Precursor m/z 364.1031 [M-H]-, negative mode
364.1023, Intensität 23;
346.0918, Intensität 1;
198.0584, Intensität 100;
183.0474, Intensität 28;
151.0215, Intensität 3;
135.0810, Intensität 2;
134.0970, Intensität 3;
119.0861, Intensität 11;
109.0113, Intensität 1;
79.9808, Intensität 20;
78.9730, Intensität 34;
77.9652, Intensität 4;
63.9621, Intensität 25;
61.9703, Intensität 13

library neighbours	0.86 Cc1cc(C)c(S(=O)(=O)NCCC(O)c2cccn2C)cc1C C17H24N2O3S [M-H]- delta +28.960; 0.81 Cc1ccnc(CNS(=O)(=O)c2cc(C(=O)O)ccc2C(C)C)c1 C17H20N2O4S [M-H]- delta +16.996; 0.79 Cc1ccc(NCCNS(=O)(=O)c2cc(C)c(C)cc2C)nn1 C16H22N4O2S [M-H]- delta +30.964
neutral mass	365.1119
candidate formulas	C11H20N5O7P (+0.9 ppm), C12H24N5O2PS2 (-1.4 ppm), C18H23NO3S2 (-4.3 ppm); 52 CHNOPSFCl formulas within 5 ppm
formula	C18H23NO3S2
smiles	C1CCC(O)(CNS(=O)(=O)c2cc(C)c(C)cc2C)c2ccsc21
instrument	Orbitrap ID-X, MSn scans merged into one pseudo-MS2
collision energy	merged NCE 20/40/45/60
